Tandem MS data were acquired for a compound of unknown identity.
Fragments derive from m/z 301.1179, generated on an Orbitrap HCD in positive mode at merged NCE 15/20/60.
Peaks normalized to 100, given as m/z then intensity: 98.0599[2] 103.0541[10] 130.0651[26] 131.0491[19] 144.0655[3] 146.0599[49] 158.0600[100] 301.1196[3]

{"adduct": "[M+H]+", "formula": "C16H16N2O4", "smiles": "O=C(O)C1CCC1C(=O)NCc1c[nH]c(=O)c2ccccc12", "name": "rac-(1R,2R)-2-{[(1-oxo-1,2-dihydroisoquinolin-4-yl)methyl]carbamoyl}cyclobutane-1-carboxylic acid"}
